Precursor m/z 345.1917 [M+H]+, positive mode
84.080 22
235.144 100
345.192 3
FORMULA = C18H24N4O3
SMILES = Cc1ccc(OC2CCCN(C(=O)CCc3c(C)noc3C)C2)nn1
INSTRUMENT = Orbitrap ID-X
COLLISION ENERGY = NCE 15%
